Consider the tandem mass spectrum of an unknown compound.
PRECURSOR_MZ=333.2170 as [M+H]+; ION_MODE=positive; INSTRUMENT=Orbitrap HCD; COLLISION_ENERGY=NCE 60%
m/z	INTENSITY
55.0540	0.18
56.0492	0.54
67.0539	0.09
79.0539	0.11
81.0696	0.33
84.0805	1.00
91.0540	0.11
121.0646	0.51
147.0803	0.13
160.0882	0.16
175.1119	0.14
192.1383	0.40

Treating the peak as [M+H]+ leaves a neutral of 333.2170 - 1.0073 = 332.2097 Da.
How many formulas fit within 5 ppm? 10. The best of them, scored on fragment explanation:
C19H28N2O3 -0.8 ppm, 100%
C14H29ClN6O +1.8 ppm, 65%
C13H29N6O2P +2.3 ppm, 93%
C12H28N8OS -2.9 ppm, 88%
C12H25FN8O2 +3.8 ppm, 93%
The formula C19H28N2O3 best accounts for the observed fragments, at -0.8 ppm and RDBE 7.
Product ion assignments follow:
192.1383 C12H18NO+, loss of C7H11NO2
175.1119 C12H15O+, loss of C7H14N2O2
160.0882 C11H12O+, loss of C8H17N2O2
147.0803 C10H11O+, loss of C9H18N2O2
121.0646 C8H9O+, loss of C11H20N2O2
84.0805 C5H10N+, loss of C14H19NO3; tetrahydropyridinium (piperidine type)
81.0696 C6H9+, loss of C13H20N2O3
56.0492 C3H6N+, loss of C16H23NO3
55.0540 C4H7+, loss of C15H22N2O3
Pieces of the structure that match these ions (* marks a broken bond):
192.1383 *N1CCC(c2cccc(OC)c2)CC1
175.1119 *CCC(CC*)c1cccc(OC)c1
121.0646 *C(*)c1cccc(OC)c1
84.0805 *C1CCN(*)CC1
Compound: COc1cccc(C2CCN(C(=O)NC3CCC(O)CC3)CC2)c1; Formula: C19H28N2O3
